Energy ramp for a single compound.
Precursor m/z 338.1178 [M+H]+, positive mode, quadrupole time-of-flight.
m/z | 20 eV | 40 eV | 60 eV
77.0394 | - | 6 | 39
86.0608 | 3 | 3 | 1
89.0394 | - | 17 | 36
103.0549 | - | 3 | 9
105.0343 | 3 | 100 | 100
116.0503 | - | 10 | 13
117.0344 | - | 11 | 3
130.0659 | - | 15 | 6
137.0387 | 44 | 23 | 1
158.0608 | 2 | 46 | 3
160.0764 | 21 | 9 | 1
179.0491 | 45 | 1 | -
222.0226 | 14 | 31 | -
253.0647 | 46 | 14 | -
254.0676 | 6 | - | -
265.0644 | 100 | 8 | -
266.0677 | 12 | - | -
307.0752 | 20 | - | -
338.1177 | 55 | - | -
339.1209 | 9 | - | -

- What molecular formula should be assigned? C15H19N3O4S
- Write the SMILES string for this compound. CNC(=O)CCN(C)S(=O)(=O)c1nc(C)oc1-c1ccccc1
- Exam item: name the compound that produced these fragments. N-methyl-3-(N-methyl-2-methyl-5-phenyl-1,3-oxazole-4-sulfonamido)propanamide
